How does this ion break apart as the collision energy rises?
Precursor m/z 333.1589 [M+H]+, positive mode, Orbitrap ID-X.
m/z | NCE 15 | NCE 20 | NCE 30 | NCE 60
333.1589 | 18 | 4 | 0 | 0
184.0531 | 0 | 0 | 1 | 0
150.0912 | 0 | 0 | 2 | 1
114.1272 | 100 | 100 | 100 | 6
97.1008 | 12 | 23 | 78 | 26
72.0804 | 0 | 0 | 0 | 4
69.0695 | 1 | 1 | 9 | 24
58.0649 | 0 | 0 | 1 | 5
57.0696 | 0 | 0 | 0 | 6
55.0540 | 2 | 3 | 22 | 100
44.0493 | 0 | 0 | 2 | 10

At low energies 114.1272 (C7H16N+) dominates the spectrum; 55.0540 (C4H7+) does so at high energies.
FORMULA	C13H24N4O4S
SMILES	CC(C)CC(C)(CN)NS(=O)(=O)c1cn(C)c(=O)n(C)c1=O
